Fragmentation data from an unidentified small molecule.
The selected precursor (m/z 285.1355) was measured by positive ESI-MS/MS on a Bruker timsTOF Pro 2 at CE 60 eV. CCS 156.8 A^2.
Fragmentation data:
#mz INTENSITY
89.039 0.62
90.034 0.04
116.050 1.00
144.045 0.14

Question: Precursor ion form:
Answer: [M+H]+
Question: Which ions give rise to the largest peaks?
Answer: 144.045 C9H6NO+, 116.050 C8H6N+, 89.039 C7H5+
Question: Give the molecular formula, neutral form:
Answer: C15H16N4O2
Question: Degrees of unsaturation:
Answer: 10
Question: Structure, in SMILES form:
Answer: N#CCc1ccccc1C(=O)N1CCN2C(=O)NCC2C1
